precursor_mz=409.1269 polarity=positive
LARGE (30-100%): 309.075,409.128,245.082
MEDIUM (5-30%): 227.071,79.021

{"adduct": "[M+Na]+", "neutral_mass": "386.1366", "formula": "C21H22O7", "fragments": "245.082 C14H13O4+, 227.071 C14H11O3+", "class": "Phenylpropanoids and polyketides > Coumarins and derivatives > Pyranocoumarins", "smiles": "c12ccc3c(c1oc(=O)cc2)C(OC(=O)C(C)=CC)C(OC(C)=O)C(C)(C)O3", "name": "Pteryxin", "reported_from": "Peucedanum japonicum, Seseli gummiferum, Seseli cuneifolium, among others", "instrument": "Orbitrap ID-X", "collision_energy": "NCE 20"}
